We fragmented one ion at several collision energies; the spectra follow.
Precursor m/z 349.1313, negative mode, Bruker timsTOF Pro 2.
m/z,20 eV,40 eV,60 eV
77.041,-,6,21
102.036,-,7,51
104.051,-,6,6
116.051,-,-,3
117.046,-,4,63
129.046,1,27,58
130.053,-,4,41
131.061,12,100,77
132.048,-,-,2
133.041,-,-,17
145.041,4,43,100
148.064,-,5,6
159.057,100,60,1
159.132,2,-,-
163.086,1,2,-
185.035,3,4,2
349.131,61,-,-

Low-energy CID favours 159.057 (C9H7N2O-), whereas high-energy CID favours 145.041 (C8H5N2O-).
Q: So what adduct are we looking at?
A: [M-H]-
Q: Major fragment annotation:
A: 159.057 C9H7N2O-, 145.041 C8H5N2O-, 131.061 C8H7N2-, 130.053 C8H6N2-, 129.046 C8H5N2-, 117.046 C7H5N2-, 102.036 C7H4N-, 77.041 C6H5-
Q: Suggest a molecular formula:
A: C19H18N4O3
Q: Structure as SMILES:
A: CC(=O)N(C)c1ccc(NC(=O)Cn2c(=O)cnc3ccccc32)cc1
